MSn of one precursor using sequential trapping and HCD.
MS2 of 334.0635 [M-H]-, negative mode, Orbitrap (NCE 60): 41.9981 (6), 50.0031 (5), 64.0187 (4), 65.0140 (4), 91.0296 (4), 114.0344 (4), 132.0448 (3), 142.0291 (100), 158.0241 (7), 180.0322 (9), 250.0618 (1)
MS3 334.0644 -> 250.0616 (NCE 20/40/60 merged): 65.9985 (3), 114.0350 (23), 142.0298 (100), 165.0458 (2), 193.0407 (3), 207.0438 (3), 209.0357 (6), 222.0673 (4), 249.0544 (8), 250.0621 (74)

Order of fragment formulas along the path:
C15H10F2N3O4- -(CH2F2O2)-> C14H8N3O2-
Q: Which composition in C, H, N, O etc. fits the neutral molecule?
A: C15H11F2N3O4
Q: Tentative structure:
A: Cn1ncc(C(=O)Nc2ccc3oc(C(=O)O)cc3c2)c1C(F)F
